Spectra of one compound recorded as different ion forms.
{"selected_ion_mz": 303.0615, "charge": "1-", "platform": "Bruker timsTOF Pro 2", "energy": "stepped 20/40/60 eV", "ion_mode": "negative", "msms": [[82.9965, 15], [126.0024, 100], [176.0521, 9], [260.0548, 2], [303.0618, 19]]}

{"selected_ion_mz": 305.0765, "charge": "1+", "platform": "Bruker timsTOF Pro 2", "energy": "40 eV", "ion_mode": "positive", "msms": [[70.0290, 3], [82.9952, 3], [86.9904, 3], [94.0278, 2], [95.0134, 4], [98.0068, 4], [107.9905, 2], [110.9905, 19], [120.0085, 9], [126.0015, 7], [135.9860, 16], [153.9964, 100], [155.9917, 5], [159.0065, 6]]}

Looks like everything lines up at 304.0688 from 303.0615 as [M-H]-; 304.0692 from 305.0765 as [M+H]+ neutral.
Formula: C15H13FN2O2S
Fragments: from the [M-H]- precursor, 176.0521 C10H7FNO-, 126.0024 C5H4NOS-, 82.9965 C4H3S-
Smiles: NC(=O)c1csc(C(=O)NC2(c3cccc(F)c3)CC2)c1
